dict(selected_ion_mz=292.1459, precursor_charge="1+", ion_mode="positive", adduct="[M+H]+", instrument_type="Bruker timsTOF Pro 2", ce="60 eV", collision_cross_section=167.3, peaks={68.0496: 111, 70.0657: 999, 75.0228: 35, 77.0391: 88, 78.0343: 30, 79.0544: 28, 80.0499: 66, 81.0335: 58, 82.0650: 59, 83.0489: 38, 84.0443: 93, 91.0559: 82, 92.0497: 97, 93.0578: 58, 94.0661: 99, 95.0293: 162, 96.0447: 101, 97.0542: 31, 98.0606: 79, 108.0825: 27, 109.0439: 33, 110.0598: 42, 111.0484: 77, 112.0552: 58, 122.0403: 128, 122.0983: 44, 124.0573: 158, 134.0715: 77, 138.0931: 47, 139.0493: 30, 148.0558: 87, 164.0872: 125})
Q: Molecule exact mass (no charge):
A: 291.1383
Q: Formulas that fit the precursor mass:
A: C16H22NO2P (-0.7 ppm), C15H18FN3O2 (+1.1 ppm), C10H21F4N3S (-2.1 ppm), C14H23ClFNO2 (-5.2 ppm), C13H17F4N3 (+9.5 ppm); 18 CHNOPSFCl formulas within 10 ppm
Q: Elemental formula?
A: C15H18FN3O2
Q: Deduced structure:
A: C=CCNC(=O)NC1CCCN(c2cccc(F)c2)C1=O
